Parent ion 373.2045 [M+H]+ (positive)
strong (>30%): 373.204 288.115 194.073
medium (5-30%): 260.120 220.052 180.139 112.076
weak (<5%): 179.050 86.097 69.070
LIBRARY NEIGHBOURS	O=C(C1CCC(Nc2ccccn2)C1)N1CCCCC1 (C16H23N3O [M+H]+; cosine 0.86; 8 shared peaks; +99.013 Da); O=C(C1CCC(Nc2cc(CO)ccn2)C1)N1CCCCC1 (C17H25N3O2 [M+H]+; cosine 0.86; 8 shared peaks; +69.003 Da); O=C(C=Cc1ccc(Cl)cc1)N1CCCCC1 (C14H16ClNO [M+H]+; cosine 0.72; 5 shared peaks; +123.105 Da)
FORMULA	C20H25FN4O2
SMILES	COc1ccc2c(NC3CCC(C(=O)N4CCCCC4)C3)ncnc2c1F
INSTRUMENT	Bruker timsTOF Pro 2
COLLISION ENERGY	40 eV
CCS	190.6
